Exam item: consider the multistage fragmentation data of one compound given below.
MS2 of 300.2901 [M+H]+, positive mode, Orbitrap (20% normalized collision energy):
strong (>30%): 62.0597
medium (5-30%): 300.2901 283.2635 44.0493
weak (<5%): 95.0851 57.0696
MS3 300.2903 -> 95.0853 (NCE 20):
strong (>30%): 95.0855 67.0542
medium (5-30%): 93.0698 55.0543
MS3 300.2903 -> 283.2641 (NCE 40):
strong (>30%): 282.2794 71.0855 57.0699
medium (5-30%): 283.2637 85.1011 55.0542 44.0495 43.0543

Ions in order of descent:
C18H38NO2+ -(C11H27NO2)-> C7H11+
C18H38NO2+ -(H3N)-> C18H35O2+
FORMULA: C18H37NO2
NP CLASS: Fatty acids / Fatty amides / N-acyl ethanolamines (endocannabinoids)
SMILES: C(CCCC)CCCCCCCCCCC(=O)NCCO
NAME: Palmitoylethanolamide
REPORTED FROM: Caenorhabditis elegans
